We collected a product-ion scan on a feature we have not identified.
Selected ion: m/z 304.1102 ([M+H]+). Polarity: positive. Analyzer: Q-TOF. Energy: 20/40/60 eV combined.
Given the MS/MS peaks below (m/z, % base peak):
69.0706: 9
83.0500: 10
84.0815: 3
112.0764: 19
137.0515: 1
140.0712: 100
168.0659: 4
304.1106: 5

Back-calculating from [M+H]+, 304.1102 - 1.0073 yields a neutral mass of 303.1029 Da.
The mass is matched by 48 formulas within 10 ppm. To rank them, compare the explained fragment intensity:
C12H15F2N3O4 -0.5 ppm, 100%
C8H14FN9OS +1.0 ppm, 100%
C16H18NO3P +1.6 ppm, 100%
C15H14FN3O3 +3.3 ppm, 100%
C8H11F2N9O2 +8.4 ppm, 100%
Coverage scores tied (C15H14FN3O3, C12H15F2N3O4); formula set to C15H14FN3O3 (+3.3 ppm, RDBE 10).
Which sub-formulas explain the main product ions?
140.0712 C7H10NO2+, loss of C8H5FN2O
112.0764 C6H10NO+, loss of C9H5FN2O2
83.0500 C5H7O+, loss of C10H8FN3O2
69.0706 C5H9+, loss of C10H6FN3O3
Fragmentation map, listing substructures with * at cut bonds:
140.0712 *CN1C(=O)C(C)C(C)C1=O
Correct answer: c1ccc(-c2noc(CN3C(=O)C(C)C(C)C3=O)n2)c(F)c1 with formula C15H14FN3O3
